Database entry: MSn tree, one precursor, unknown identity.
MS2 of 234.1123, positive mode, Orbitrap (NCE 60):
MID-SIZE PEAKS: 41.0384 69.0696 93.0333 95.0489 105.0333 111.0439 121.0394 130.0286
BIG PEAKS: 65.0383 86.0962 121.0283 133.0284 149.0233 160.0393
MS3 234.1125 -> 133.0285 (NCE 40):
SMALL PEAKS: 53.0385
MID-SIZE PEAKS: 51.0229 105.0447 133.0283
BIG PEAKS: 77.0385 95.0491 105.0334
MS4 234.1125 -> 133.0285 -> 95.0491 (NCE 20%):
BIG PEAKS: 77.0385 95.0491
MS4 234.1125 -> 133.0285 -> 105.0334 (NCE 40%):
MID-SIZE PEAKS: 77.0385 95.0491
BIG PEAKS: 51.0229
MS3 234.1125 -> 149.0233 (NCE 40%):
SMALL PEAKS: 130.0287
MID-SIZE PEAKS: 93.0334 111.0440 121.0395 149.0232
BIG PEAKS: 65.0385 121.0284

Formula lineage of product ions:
C13H16NO3+ -(C5H11NO)-> C8H5O2+ -(CO)-> C7H5O+
C13H16NO3+ -(C5H11N)-> C8H5O3+
Ionization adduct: [M+H]+
Molecular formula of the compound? C13H15NO3
Inferred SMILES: O=C(O)c1ccccc1C(=O)N1CCCCC1
